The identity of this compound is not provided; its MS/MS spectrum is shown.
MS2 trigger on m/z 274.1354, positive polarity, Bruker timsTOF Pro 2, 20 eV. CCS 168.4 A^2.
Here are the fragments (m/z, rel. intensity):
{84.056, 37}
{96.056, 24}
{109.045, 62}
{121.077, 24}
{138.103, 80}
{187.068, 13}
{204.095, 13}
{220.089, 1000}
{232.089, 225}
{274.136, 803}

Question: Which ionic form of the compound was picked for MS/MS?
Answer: [M+H]+
Question: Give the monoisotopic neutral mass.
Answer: 273.1277
Question: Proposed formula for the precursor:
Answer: C15H17FN3O+
Question: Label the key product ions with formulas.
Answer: 232.089 C12H11FN3O+; 220.089 C11H11FN3O+; 109.045 C7H6F+; 84.056 C3H6N3+
Question: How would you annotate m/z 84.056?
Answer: C3H6N3+
Question: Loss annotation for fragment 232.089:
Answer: C3H6
Question: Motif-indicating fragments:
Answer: 109.045 = fluorobenzyl
Question: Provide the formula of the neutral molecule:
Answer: C15H16FN3O
Question: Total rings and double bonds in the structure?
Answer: 9
Question: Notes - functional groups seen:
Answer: amide; benzene ring; pyrazole; aryl fluoride
Question: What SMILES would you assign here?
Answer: O=C(Cc1ccccc1F)Nc1cnn(CC2CC2)c1
Question: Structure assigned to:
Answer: N-[1-(cyclopropylmethyl)-1H-pyrazol-4-yl]-2-(2-fluorophenyl)acetamide
